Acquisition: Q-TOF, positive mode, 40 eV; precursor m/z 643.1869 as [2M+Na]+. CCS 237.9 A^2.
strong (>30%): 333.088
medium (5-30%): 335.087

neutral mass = 310.0987
formula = C14H18N2O4S
precursor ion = C28H36N4NaO8S2+
fragments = 333.088 C14H18N2NaO4S+
